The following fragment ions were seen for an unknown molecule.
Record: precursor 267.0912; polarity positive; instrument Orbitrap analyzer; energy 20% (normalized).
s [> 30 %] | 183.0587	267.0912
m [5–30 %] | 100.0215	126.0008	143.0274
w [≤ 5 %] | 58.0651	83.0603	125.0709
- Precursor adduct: [M+H]+
- What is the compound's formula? C11H14N4O2S
- Annotated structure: Cc1nc(C(C)(C)NC(=O)c2scnc2C)no1
